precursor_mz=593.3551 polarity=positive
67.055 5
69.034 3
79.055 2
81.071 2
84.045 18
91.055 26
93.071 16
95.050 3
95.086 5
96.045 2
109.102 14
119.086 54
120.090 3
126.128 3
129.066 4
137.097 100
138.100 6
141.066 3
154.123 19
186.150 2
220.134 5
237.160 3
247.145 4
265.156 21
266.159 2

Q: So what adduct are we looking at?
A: [2M+H]+
Q: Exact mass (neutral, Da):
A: 296.1736
Q: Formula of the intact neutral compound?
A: C15H24N2O4
Q: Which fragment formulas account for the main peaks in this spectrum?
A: 265.156 C14H21N2O3+, 154.123 C9H16NO+, 137.097 C9H13O+, 119.086 C9H11+, 109.102 C8H13+, 93.071 C7H9+, 91.055 C7H7+, 84.045 C4H6NO+
Q: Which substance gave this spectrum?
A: methyl 3-[(2R)-6-(cyclopentylmethyl)-3,7-dioxo-1,4-diazepan-2-yl]propanoate
Q: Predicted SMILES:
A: COC(=O)CCC1NC(=O)C(CC2CCCC2)CNC1=O
Q: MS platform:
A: Bruker timsTOF Pro 2
Q: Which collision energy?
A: 60 eV
Q: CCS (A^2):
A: 242.4
